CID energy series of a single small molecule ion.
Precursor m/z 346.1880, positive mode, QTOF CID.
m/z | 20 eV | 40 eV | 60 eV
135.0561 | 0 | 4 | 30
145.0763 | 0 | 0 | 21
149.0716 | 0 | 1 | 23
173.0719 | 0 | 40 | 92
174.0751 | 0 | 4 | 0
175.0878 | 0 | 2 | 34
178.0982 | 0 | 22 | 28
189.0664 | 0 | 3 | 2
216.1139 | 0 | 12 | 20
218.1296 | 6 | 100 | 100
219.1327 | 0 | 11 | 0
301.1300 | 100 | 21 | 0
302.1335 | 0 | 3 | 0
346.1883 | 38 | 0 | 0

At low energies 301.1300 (C15H17N4O3+) dominates the spectrum; 218.1296 (C12H16N3O+) does so at high energies.
Q: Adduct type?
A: [M+H]+
Q: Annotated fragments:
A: 301.1300 C15H17N4O3+, 218.1296 C12H16N3O+, 216.1139 C12H14N3O+, 178.0982 C9H12N3O+, 175.0878 C10H11N2O+, 173.0719 C10H9N2O+, 149.0716 C8H9N2O+, 145.0763 C9H9N2+
Q: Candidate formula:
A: C17H23N5O3
Q: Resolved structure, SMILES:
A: CCn1cc(OC2CN(c3ccc(C(=O)N(C)C)cn3)CC2O)cn1
Q: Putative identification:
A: 6-[(3R,4R)-3-[(1-ethyl-1H-pyrazol-4-yl)oxy]-4-hydroxypyrrolidin-1-yl]-N,N-dimethylpyridine-3-carboxamide
